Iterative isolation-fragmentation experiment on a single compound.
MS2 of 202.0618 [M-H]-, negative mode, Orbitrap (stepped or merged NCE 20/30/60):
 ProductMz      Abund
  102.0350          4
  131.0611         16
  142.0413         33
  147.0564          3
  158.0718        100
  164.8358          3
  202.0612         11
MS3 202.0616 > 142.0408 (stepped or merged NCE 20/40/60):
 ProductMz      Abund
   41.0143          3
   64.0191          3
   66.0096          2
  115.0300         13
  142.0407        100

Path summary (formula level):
C10H8N3O2- -(C2H4O2)-> C8H4N3-
Identify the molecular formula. C10H9N3O2. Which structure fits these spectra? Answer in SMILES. O=C(O)CNc1ncnc2ccccc12.
